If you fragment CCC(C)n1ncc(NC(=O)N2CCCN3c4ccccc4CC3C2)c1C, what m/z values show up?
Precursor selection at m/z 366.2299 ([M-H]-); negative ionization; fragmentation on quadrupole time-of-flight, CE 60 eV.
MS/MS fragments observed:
106.042	4	C5H4N3-
116.050	100	C8H6N-
122.036	23	C5H4N3O-
128.050	4	C9H6N-
129.056	3	C9H7N-
130.066	8	C9H8N-
157.076	5	C10H9N2-
265.150	3
